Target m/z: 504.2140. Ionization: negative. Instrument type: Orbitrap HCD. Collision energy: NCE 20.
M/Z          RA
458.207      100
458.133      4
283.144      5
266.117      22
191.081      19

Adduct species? [M+HCOO]-
Neutral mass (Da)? 459.2158
Molecular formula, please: C27H29N3O4
Ion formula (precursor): C28H30N3O6-
In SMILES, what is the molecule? O=C(NCC(=O)NC(Cc1ccccc1)C(=O)Nc1ccc(OCC)cc1)c1ccc(C)cc1
